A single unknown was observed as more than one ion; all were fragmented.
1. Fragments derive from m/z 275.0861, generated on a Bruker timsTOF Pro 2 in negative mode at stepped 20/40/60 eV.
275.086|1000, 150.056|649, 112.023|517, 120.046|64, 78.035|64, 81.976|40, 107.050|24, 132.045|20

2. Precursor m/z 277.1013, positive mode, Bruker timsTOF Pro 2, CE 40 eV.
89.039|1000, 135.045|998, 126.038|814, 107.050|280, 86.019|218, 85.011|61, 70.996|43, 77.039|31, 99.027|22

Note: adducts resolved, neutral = 276.0934 from 275.0861 as [M-H]-; 276.0940 from 277.1013 as [M+H]+.
So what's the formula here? C14H16N2O2S. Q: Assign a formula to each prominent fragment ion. from the [M-H]- precursor, 150.056 C8H8NO2-, 120.046 C7H6NO-, 112.023 C5H6NS-. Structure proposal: Cc1nc(CNC(=O)c2cccc(CO)c2)sc1C.
